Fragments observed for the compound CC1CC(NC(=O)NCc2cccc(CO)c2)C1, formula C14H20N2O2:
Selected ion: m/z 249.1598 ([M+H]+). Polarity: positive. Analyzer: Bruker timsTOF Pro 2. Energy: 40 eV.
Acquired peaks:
67.0535	12.6 C5H7+
77.0385	59.7 C6H5+
78.0484	13.7 C6H6+
84.0815	9.8 C5H10N+
91.0545	59.8 C7H7+
93.0707	9.8 C7H9+
103.0543	25.7 C8H7+
105.0590	8.3 C7H7N+
105.0677	14.0
105.0716	35.9 C8H9+
117.0711	9.5
118.0653	9.3 C8H8N+
118.0782	15.8
120.0814	52.0 C8H10N+
121.0651	100.0 C8H9O+
129.0725	10.4
146.0602	23.5 C9H8NO+
163.0880	9.8 C9H11N2O+
Ion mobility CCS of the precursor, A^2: 160.1
